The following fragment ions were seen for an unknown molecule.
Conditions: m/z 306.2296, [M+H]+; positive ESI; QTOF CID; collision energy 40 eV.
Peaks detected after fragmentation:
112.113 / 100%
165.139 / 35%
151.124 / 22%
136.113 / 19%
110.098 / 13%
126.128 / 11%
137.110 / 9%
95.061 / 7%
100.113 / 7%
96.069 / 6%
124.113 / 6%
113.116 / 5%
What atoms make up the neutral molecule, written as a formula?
C16H27N5O
What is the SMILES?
CC1CCN(Cc2cn(CC(=O)NCC3CCC3)nn2)CC1
